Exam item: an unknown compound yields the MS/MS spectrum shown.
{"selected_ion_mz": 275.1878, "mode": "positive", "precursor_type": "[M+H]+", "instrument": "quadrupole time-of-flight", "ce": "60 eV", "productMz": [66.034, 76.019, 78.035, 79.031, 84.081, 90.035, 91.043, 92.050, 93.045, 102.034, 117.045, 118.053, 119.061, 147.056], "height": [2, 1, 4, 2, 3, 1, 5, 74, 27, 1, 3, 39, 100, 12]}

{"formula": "C15H22N4O", "rdbe": "7", "name": "2-cyclopropyl-N-{[1-(dimethylamino)cyclobutyl]methyl}pyrimidine-5-carboxamide", "smiles": "C1(CNC(=O)c2cnc(C3CC3)nc2)(N(C)C)CCC1"}
